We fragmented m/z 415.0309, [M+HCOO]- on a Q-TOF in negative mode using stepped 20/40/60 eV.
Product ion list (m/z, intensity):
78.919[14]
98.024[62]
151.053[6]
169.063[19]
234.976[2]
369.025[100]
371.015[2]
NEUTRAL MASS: 370.0328
FORMULA: C15H16BrFN2O3
NAME: N-[2-(3-bromo-4-fluorophenyl)ethyl]-3-(2,5-dioxopyrrolidin-1-yl)propanamide
SMILES: O=C(CCN1C(=O)CCC1=O)NCCc1ccc(F)c(Br)c1
